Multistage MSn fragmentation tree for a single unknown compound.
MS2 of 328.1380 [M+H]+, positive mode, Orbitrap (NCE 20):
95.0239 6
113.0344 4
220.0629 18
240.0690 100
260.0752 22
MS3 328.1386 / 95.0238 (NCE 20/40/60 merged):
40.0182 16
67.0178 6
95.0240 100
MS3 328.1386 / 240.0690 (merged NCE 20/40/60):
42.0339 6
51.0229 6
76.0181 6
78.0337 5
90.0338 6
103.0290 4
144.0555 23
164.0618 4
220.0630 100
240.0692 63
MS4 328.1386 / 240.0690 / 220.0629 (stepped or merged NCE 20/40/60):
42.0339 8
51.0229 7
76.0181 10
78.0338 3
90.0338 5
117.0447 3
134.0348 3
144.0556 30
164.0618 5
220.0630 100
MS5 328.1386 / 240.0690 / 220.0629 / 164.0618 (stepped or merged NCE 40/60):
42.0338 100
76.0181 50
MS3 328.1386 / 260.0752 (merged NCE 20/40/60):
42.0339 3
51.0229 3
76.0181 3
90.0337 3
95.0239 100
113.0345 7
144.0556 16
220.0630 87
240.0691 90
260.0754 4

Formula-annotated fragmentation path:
C14H17F3N5O+, minus C10H14F3N3 gives C4H3N2O+
C14H17F3N5O+, minus C5H9F gives C9H8F2N5O+, minus FH gives C9H7FN5O+, minus CN2O gives C8H7FN3+
C14H17F3N5O+, minus C5H8 gives C9H9F3N5O+
1. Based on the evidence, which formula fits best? C14H16F3N5O
2. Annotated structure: Cn1cc(NC(=O)c2ccnn2C2CCCC2)c(C(F)(F)F)n1
